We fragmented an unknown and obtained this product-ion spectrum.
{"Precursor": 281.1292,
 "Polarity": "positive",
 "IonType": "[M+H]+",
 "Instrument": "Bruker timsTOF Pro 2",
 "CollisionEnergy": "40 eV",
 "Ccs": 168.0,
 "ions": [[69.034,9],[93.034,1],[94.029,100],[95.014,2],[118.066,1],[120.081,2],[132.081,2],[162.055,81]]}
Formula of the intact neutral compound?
C17H16N2O2
Moieties:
aniline nitrogen, benzene ring, furan
Top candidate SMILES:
Cc1oc(-c2ccco2)nc1CN1CCc2ccccc21
